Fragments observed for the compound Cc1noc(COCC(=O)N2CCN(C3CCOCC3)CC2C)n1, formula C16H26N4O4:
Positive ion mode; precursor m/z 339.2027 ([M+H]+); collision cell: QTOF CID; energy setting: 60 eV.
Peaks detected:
x = { 69.046,84.081,97.040,98.084,100.040,101.108,113.035,127.051 };
ab = { 200,310,1000,311,384,176,172,237 };
ion = ["C3H5N2+","C5H10N+","C4H5N2O+","C5H10N2+","C4H6NO2+","C5H13N2+","C4H5N2O2+","C5H7N2O2+"]
CCS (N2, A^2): 174.8
